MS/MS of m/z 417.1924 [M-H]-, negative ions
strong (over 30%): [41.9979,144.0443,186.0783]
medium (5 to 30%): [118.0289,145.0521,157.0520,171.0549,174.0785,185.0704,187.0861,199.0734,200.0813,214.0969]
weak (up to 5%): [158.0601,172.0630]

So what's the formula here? C24H26N4O3
Main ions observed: 214.0969 C12H12N3O-; 187.0861 C11H11N2O-; 186.0783 C11H10N2O-; 171.0549 C10H7N2O-; 41.9979 CNO-
Notable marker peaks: 41.9979 = cyanate
Chemical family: Azoles / Pyrazoles
Can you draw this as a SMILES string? COc1ccc(-c2n[nH]c(C)c2CC(=O)NCCc2c[nH]c3ccc(OC)cc23)cc1
Which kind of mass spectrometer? Orbitrap ID-X
Energy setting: NCE 60
